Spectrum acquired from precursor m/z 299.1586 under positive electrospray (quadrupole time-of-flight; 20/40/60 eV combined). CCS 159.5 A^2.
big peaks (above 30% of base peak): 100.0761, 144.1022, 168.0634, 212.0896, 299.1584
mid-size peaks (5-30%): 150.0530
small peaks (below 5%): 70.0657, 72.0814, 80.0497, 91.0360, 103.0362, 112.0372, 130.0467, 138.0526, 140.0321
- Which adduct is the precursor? [M+H]+
- Give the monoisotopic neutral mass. 298.1504
- Candidate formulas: C13H25F2O3P (+1.3 ppm), C12H21F3N2O3 (+3.0 ppm), C10H18N8O3 (+3.8 ppm), C12H24F2N2O2S (-4.5 ppm), C10H21ClF2N6 (+9.7 ppm); 26 CHNOPSFCl formulas within 10 ppm
- What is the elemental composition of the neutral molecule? C12H21F3N2O3
- SMILES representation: C(C(O)CN1CCC(O)(C(F)(F)F)C1)N1CCOCC1
